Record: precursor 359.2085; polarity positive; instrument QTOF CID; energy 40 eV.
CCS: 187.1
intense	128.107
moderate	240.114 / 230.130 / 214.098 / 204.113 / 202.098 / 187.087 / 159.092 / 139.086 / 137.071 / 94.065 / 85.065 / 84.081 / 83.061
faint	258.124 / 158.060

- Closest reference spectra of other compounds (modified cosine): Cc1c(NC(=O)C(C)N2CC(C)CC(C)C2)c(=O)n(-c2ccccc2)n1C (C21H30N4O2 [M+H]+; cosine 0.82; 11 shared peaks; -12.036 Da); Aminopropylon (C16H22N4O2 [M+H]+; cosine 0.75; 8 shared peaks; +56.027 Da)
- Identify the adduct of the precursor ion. [M+H]+
- What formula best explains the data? C19H26N4O3
- Sum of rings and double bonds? 9
- Structure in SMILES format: Cc1c(NC(=O)C(C)NCC2CCCO2)c(=O)n(-c2ccccc2)n1C
